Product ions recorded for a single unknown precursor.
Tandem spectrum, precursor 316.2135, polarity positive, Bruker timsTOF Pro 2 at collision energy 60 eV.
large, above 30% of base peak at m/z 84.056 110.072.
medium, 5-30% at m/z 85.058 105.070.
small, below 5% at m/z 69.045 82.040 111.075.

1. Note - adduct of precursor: [M+H]+
2. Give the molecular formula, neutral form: C17H25N5O
3. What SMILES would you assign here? Cc1ccccc1C(C)(C)CNC(=O)NC(C)c1nncn1C
